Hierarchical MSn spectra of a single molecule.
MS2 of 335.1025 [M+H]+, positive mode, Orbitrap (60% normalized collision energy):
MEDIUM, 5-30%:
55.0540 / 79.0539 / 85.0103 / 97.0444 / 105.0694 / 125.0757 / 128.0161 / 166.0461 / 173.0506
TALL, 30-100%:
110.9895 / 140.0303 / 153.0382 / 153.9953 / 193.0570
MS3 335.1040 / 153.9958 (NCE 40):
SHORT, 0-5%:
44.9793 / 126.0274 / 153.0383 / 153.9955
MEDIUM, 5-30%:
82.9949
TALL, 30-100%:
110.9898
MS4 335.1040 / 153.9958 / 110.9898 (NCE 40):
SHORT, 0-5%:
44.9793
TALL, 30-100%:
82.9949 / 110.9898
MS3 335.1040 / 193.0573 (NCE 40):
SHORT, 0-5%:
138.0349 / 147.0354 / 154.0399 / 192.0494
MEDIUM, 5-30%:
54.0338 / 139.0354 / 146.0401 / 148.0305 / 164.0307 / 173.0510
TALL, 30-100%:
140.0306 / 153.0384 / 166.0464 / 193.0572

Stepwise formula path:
C14H18F3N2O2S+, minus C8H14F3N gives C6H4NO2S+, minus CHNO gives C5H3OS+
1. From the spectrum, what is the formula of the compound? C14H17F3N2O2S
2. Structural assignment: NC(=O)c1ccc(C(=O)NCC2CCC(C(F)(F)F)CC2)s1
